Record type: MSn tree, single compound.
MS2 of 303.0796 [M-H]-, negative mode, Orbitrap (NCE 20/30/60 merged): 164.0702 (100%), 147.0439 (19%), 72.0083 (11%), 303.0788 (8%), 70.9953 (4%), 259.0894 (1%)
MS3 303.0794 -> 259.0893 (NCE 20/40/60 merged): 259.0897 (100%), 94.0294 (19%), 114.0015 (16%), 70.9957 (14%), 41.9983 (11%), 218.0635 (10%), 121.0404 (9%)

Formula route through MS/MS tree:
C15H15N2O3S- -(CO2)-> C14H15N2OS-
{"formula": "C15H16N2O3S", "smiles": "c1cccc(CC(NC(=O)Cc2csc(C)n2)C(=O)O)c1", "name": "EiM08-15093"}
